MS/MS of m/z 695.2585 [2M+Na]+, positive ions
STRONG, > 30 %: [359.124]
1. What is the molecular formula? C17H16N6O2
2. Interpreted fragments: 359.124 C17H16N6NaO2+
3. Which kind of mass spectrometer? Bruker timsTOF Pro 2
4. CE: 20 eV
5. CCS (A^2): 249.8
